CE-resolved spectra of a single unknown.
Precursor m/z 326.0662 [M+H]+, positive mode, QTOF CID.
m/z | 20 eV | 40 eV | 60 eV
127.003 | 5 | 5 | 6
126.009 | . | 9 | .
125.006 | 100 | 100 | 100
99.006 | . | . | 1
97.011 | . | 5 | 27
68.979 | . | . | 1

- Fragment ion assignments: 125.006 C6H5OS+; 97.011 C5H5S+
- Proposed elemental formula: C15H13F2NO3S
- Resolved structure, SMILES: COC(=O)C(NC(=O)c1sccc1C)c1cc(F)ccc1F
- Compound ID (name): methyl 2-(2,5-difluorophenyl)-2-[(3-methylthiophen-2-yl)formamido]acetate
